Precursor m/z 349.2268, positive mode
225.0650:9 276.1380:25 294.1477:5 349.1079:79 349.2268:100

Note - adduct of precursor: [M+H]+. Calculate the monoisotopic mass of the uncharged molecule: 348.2202. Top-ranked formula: C23H28N2O. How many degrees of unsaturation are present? 11. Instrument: Orbitrap ID-X. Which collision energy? NCE 20.
